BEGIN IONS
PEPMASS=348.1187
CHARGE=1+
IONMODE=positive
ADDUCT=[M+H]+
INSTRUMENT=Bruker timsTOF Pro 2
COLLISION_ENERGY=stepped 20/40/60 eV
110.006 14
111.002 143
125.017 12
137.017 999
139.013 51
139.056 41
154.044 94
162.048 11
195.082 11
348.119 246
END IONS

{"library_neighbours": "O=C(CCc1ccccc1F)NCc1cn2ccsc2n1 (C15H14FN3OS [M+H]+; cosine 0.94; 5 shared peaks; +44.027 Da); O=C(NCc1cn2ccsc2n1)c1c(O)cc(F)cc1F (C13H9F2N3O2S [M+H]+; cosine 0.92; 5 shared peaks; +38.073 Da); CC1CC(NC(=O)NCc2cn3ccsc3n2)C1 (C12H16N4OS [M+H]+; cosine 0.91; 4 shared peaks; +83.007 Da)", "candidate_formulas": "C18H22NO2PS (+1.5 ppm), C17H18FN3O2S (+3.0 ppm), C10H18F4N5O2P (-5.8 ppm), C12H27ClNO4PS (+7.9 ppm); 79 CHNOPSFCl formulas within 10 ppm", "formula": "C17H18FN3O2S", "name": "4-(3-fluoro-4-methoxyphenyl)-N-({imidazo[2,1-b][1,3]thiazol-6-yl}methyl)butanamide", "smiles": "COc1ccc(CCCC(=O)NCc2cn3ccsc3n2)cc1F"}
